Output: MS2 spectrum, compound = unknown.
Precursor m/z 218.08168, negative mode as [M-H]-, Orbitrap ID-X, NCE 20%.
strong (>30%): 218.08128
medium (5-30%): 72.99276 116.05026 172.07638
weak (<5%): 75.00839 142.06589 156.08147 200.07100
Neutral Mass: 219.0895
Precursor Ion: C12H12NO3-
Fragments: 172.07638 C11H10NO-; 116.05026 C8H6N-; 72.99276 C2HO3-
Neutral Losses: CH2O2 (formic acid (or H2O + CO)) to 172.07638
Formula: C12H13NO3
Rdbe: 7
Class: Organoheterocyclic compounds > Indoles and derivatives > Indoles
Groups: carboxylic acid, alcohol, benzene ring, indole
Smiles: CC(c1c[nH]c2ccccc12)C(O)C(=O)O
